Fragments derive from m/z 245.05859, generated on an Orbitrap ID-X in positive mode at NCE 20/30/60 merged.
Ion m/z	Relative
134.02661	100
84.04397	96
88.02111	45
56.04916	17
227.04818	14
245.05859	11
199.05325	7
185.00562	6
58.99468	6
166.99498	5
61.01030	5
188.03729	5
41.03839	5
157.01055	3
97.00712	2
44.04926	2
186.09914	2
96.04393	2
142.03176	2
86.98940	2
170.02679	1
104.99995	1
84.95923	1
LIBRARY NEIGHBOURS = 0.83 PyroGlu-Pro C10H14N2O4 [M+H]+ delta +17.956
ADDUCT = [M+H]+
FORMULA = C9H12N2O4S
PRECURSOR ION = C9H13N2O4S+
FRAGMENTS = 134.02661 C4H8NO2S+; 88.02111 C3H6NS+; 84.04397 C4H6NO+
SMILES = C1SCN(C(=O)C2CCC(=O)N2)C1C(=O)O
NAME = Pidotimod
